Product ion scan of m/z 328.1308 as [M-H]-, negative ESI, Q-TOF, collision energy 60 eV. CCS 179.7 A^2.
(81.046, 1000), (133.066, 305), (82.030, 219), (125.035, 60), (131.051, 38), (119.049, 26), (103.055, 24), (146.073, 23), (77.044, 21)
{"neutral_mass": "329.1376", "formula": "C17H19N3O4", "fragments": "133.066 C9H9O-, 82.030 C4H4NO-, 81.046 C4H5N2-", "smiles": "c1ccccc1C1(C)CN(C(=O)c2c(C(=O)O)cnn2C)CCO1"}
